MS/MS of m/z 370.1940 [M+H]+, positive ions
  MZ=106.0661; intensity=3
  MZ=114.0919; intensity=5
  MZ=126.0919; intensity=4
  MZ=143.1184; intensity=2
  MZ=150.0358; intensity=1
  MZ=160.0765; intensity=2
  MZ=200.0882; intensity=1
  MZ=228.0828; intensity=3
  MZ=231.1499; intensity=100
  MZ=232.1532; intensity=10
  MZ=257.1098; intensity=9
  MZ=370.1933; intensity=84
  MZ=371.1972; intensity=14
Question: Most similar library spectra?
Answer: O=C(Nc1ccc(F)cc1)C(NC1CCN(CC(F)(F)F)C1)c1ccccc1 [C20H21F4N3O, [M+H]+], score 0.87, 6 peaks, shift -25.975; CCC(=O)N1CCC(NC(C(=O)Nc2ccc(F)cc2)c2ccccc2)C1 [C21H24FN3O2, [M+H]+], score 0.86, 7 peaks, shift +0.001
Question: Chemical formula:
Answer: C21H24FN3O2
Question: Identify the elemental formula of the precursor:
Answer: C21H25FN3O2+
Question: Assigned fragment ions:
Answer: 257.1098 C15H14FN2O+, 126.0919 C7H12NO+, 114.0919 C6H12NO+
Question: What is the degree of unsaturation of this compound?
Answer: 11
Question: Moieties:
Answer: amide, secondary amine, benzene ring, pyrrolidine, aryl fluoride
Question: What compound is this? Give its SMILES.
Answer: O=C(Nc1ccc(F)cc1)C(NCCC(=O)N1CCCC1)c1ccccc1
Question: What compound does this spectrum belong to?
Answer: N-(4-fluorophenyl)-2-{[3-oxo-3-(pyrrolidin-1-yl)propyl]amino}-2-phenylacetamide
Question: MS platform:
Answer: Bruker timsTOF Pro 2
Question: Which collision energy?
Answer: 20 eV
Question: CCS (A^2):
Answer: 196.2
